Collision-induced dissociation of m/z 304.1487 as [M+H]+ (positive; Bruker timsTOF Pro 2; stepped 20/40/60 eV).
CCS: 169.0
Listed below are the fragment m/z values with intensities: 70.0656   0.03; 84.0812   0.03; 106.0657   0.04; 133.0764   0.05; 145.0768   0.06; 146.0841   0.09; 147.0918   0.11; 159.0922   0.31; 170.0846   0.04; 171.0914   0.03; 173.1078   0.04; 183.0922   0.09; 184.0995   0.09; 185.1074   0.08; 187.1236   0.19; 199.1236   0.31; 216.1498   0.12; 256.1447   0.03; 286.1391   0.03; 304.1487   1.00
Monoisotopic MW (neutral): 303.1405
What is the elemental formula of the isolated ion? C16H22N3OS+
Looking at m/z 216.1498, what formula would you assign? C13H18N3+
What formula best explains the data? C16H21N3OS
RDBE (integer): 8
What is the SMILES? CSCC(=O)N1CCCC(c2nc3cc(C)ccc3[nH]2)C1
